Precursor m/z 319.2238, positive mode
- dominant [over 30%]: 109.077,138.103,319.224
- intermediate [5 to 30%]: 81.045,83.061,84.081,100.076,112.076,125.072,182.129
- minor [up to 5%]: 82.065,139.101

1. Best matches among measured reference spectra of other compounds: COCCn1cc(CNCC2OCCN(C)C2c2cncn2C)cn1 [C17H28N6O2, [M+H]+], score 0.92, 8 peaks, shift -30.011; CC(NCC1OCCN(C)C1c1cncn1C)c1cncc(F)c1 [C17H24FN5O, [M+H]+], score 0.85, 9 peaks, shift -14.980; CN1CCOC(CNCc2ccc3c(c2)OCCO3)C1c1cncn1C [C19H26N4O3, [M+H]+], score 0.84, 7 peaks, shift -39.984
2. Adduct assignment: [M+H]+
3. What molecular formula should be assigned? C16H26N6O
4. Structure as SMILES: c1c(CNCC2OCCN(C)C2c2cncn2C)cnn1CC
5. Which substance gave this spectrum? [(1-ethyl-1H-pyrazol-4-yl)methyl]({[(2S,3S)-4-methyl-3-(1-methyl-1H-imidazol-5-yl)morpholin-2-yl]methyl})amine
6. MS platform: Bruker timsTOF Pro 2
7. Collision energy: stepped 20/40/60 eV
8. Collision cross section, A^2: 169.8
